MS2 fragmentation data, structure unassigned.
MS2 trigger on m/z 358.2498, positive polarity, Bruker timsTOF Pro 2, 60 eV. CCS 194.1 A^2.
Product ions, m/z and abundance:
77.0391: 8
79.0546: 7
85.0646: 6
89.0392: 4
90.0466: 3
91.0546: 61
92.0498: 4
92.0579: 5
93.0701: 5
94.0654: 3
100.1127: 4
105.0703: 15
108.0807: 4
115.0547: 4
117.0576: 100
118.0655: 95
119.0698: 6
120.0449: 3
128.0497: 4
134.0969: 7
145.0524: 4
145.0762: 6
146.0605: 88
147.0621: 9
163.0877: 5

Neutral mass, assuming [M+H]+: 358.2498 - 1.0073 = 357.2425 Da.
Formula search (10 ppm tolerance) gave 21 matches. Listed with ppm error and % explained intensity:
C14H31N9S +0.6 ppm, 70%
C21H31N3O2 +2.5 ppm, 98%
C14H28FN9O +6.8 ppm, 76%
C26H31N -8.8 ppm, 71%
Scoring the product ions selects C21H31N3O2 (mass error +2.5 ppm, RDBE 8).
Consistent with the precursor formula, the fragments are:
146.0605 C9H8NO+, loss of C12H24N2O
145.0762 C9H9N2+, loss of C12H23NO2
134.0969 C9H12N+, loss of C12H20N2O2
118.0655 C8H8N+, loss of C13H24N2O2
117.0576 C8H7N+, loss of C13H25N2O2
105.0703 C8H9+, loss of C13H23N3O2
91.0546 C7H7+, loss of C14H25N3O2
79.0546 C6H7+, loss of C15H25N3O2
77.0391 C6H5+, loss of C15H27N3O2
Bond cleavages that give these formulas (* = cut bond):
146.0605 *C(=O)c1cccnc1C1CC1
118.0655 *c1cccnc1C1CC1
117.0576 *c1cccnc1C1CC1
Final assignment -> 2-cyclopropyl-N-[(6R,7R)-2-ethyl-7-hydroxy-1-(propan-2-yl)-2-azaspiro[3.4]octan-6-yl]pyridine-3-carboxamide, C21H31N3O2, CCN1CC2(CC(O)C(NC(=O)c3cccnc3C3CC3)C2)C1C(C)C
